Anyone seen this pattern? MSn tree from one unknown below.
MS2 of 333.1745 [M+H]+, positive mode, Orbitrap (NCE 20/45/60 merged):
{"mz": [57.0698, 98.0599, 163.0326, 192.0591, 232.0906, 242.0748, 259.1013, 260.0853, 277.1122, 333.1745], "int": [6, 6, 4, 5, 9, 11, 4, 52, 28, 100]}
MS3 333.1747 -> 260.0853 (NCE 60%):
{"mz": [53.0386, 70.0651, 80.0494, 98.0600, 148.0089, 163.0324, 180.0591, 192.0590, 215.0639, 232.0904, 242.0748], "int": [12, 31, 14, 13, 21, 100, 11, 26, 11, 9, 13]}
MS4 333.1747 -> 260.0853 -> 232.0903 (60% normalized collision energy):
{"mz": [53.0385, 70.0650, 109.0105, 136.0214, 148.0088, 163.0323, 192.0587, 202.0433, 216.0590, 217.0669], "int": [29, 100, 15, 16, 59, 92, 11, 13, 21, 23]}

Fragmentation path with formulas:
C17H25N4OS+ -(C4H11N)-> C13H14N3OS+ -(CO)-> C12H14N3S+
Q: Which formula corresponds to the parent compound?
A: C17H24N4OS
Q: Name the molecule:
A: N-tert-butyl-1-{6-ethylthieno[2,3-d]pyrimidin-4-yl}pyrrolidine-3-carboxamide
Q: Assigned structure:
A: s1c(CC)cc2c(N3CCC(C(=O)NC(C)(C)C)C3)ncnc12
